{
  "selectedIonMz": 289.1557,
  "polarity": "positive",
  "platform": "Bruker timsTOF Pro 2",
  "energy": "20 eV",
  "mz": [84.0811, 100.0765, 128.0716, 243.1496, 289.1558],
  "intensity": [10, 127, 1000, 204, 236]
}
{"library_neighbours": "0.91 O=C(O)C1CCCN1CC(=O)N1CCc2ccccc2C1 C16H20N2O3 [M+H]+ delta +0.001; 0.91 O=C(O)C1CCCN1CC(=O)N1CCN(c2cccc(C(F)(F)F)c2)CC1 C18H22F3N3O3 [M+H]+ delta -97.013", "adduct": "[M+H]+", "formula": "C16H20N2O3", "neutral_losses": "CH2O2 (formic acid (or H2O + CO)) to 243.1496", "smiles": "CC1Cc2ccccc2N1C(=O)CN1CCCC1C(=O)O"}
